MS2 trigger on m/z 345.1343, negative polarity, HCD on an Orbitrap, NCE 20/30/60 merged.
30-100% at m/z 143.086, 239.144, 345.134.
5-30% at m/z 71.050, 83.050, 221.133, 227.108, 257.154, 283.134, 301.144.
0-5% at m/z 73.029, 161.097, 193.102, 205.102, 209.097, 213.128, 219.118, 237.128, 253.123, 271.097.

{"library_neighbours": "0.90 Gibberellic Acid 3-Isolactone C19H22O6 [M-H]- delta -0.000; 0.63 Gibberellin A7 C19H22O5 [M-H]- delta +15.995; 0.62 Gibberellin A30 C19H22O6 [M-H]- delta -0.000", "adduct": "[M-H]-", "formula": "C19H22O6", "precursor_ion": "C19H21O6-", "fragments": "301.144 C18H21O4-, 257.154 C17H21O2-, 239.144 C17H19O-, 227.108 C15H15O2-, 221.133 C17H17-, 143.086 C11H11-, 83.050 C5H7O-, 71.050 C4H7O-", "rdbe": "9", "class": "Lipids and lipid-like molecules > Prenol lipids > Diterpenoids", "np_class": "Terpenoids / Diterpenoids", "groups": "carboxylic acid; lactone; alcohol", "smiles": "C=C1CC23CC1(O)CCC2C12C=CC(O)C(C)(C(=O)O1)C2C3C(=O)O", "name": "Gibberellins", "reported_from": "Prunus persica, Prunus davidiana, Prunus cerasus and 22 more"}
